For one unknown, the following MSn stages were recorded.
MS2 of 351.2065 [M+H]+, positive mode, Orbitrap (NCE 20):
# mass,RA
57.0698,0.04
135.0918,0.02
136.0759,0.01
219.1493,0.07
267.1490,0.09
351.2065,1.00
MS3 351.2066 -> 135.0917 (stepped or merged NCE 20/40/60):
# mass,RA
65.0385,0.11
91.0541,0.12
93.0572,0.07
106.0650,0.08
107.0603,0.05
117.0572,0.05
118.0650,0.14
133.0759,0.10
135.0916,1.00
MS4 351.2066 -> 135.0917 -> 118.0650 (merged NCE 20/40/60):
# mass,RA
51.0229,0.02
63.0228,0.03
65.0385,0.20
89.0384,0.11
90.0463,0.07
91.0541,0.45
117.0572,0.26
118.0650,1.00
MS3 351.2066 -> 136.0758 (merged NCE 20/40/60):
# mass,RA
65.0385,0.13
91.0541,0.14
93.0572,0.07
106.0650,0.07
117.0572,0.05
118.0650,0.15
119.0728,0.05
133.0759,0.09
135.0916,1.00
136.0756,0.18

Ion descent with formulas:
C22H27N2O2+ -(C14H16O2)-> C8H11N2+ -(H3N)-> C8H8N+
C22H27N2O2+ -(C14H17NO)-> C8H10NO+
1. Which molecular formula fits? C22H26N2O2
2. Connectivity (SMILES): c12cc(NC(=O)Cc3cccc(C)c3)ccc1CCN2C(=O)C(C)(C)C
